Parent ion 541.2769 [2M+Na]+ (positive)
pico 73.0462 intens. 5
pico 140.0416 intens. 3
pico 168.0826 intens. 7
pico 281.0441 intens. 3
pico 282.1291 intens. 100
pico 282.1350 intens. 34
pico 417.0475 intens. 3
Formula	C13H17N5O
Groups	amide, piperidine, pyrazole
Smiles	Cc1[nH]ncc1C(=O)N1CCCC(c2ccn[nH]2)C1
Instrument	Bruker timsTOF Pro 2
Collision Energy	40 eV
Ccs	220.6
